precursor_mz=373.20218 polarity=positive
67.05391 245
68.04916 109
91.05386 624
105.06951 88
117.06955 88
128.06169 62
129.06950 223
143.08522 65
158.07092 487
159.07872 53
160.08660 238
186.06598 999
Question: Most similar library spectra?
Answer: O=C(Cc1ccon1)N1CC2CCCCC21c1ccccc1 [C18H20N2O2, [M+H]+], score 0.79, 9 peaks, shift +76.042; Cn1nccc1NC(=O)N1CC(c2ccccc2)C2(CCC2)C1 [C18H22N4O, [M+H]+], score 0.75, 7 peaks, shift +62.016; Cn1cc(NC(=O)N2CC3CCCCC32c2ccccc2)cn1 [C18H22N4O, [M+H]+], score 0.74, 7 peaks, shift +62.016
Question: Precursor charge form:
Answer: [M+H]+
Question: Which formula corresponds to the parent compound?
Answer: C23H24N4O
Question: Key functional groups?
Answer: amide; benzene ring; piperidine; pyrrolidine
Question: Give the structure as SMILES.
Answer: Cc1nc(-c2ccc(C(=O)N3C4CCC3CC(c3ccccc3)C4)cc2)n[nH]1
Question: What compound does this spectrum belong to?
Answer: (1R,3R,5S)-8-[4-(5-methyl-4H-1,2,4-triazol-3-yl)benzoyl]-3-phenyl-8-azabicyclo[3.2.1]octane
Question: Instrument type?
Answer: Orbitrap ID-X
Question: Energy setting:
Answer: NCE 60
